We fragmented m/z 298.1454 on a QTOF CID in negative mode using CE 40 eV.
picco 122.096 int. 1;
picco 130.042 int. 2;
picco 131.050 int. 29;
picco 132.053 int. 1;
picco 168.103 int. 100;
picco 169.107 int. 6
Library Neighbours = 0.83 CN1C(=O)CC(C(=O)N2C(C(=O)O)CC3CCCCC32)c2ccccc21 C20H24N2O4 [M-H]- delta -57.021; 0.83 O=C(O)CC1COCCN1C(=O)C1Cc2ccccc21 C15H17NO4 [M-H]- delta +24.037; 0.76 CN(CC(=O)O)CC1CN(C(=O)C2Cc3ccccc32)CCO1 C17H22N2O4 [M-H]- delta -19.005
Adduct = [M-H]-
Neutral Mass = 299.1521
Formula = C18H21NO3
Groups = carboxylic acid, amide, benzene ring, pyrrolidine
Smiles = O=C(O)C1CC2CCCCC2N1C(=O)C1Cc2ccccc21
Name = 1-{bicyclo[4.2.0]octa-1,3,5-triene-7-carbonyl}-octahydro-1H-indole-2-carboxylic acid
